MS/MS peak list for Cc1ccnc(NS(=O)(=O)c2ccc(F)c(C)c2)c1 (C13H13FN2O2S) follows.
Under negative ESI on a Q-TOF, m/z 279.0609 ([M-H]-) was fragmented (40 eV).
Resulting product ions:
m/z	intensidade	atribuição
107.0609	100	C6H7N2-
215.0962	35
105.0436	20
80.0515	7
148.0538	7
Ion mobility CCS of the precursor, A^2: 259.9
